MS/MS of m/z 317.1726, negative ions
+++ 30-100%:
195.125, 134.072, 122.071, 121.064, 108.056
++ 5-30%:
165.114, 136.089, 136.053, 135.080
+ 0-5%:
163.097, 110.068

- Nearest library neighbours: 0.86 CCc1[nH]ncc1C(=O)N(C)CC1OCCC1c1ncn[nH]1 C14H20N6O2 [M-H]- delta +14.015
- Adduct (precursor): [M-H]-
- Which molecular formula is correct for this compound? C15H22N6O2
- Key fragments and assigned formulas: 195.125 C9H15N4O-, 165.114 C8H13N4-, 134.072 C7H8N3-, 122.071 C6H8N3-, 108.056 C5H6N3-
- Elucidated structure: Cc1n[nH]c(C2CCOC2CN(C)C(=O)Cn2nccc2C)n1
- MS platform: Bruker timsTOF Pro 2
- Which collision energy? 60 eV
- CCS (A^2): 199.2
